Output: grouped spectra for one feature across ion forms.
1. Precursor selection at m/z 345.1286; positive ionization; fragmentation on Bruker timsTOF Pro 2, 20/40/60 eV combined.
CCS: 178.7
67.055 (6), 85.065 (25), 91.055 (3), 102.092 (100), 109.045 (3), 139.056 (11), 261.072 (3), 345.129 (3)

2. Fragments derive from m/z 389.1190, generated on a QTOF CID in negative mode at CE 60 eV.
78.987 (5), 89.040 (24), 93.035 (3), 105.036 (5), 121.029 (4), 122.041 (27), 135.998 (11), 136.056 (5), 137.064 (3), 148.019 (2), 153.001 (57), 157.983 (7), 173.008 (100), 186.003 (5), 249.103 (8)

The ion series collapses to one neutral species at 344.1213 from 345.1286 as [M+H]+, 344.1208 from 389.1190 as [M+HCOO]-.
- what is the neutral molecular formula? C15H21FN2O4S
- Fragment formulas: from the [M+HCOO]- precursor, 173.008 C7H6FO2S-, 153.001 C7H5O2S-, 136.056 C8H7FN-, 135.998 C7H4OS-, 78.987 CH3O2S-
- Structural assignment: CC(NC(=O)NC1CCOCC1)c1ccc(S(C)(=O)=O)c(F)c1
